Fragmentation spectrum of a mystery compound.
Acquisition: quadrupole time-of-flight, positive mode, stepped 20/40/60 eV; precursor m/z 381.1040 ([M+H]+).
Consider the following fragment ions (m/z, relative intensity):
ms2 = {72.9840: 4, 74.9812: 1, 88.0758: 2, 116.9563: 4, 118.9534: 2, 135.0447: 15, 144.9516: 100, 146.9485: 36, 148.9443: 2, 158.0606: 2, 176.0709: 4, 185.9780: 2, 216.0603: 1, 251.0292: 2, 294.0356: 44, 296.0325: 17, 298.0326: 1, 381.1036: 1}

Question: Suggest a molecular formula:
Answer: C18H21ClN2O3S
Question: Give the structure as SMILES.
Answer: C1COCCN1C(CNC(=O)c1ccc(Cl)s1)c1ccc(OC)cc1
